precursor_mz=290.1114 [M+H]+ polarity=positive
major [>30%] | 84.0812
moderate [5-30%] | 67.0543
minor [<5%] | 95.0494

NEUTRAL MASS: 289.1038
CANDIDATE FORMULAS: C12H14F3N3O2 (+1.1 ppm), C9H15F4N3O3 (-2.9 ppm), C12H17F2N3OS (-6.6 ppm); 27 CHNOPSFCl formulas within 10 ppm
FORMULA: C12H14F3N3O2
FRAGMENTS: 84.0812 C5H10N+; 67.0543 C5H7+
SMILES: NC1(C(=O)Nc2cc(C(F)(F)F)c[nH]c2=O)CCCC1
INSTRUMENT: Bruker timsTOF Pro 2
COLLISION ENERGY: 40 eV
CCS: 163.7
